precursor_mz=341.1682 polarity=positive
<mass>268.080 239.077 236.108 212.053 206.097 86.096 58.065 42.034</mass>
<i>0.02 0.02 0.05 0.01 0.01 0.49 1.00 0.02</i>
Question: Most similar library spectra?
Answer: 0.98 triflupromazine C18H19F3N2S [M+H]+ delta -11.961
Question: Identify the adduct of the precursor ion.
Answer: [M+H]+
Question: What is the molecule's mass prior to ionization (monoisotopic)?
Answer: 340.1609
Question: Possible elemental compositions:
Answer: C20H24N2OS (0.0 ppm), C14H23F3N2O4 (-0.2 ppm), C10H22F2N8OS (+1.1 ppm), C18H29O2PS (-4.9 ppm); 22 CHNOPSFCl formulas within 5 ppm
Question: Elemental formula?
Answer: C20H24N2OS
Question: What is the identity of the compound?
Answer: Propionylpromazine
Question: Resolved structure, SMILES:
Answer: CCC(=O)c1ccc2c(c1)N(CCCN(C)C)c1ccccc1S2
Question: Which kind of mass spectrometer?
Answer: Orbitrap ID-X
Question: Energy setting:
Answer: 60% (normalized)
